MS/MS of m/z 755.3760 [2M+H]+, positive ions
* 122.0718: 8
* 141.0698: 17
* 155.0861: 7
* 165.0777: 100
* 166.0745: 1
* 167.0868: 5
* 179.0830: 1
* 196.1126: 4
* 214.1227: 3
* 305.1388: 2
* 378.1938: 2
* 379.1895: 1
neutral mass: 377.1852
formula: C21H23N5O2
fragments: 196.1126 C14H14N+; 167.0868 C13H11+; 165.0777 C7H9N4O+; 155.0861 C12H11+; 141.0698 C11H9+; 122.0718 C6H8N3+
smiles: O=C(NCc1nnc2n1CCC2)N1CC(OCc2cccc3ccccc23)C1
instrument: Bruker timsTOF Pro 2
collision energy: 60 eV
ccs: 261.2
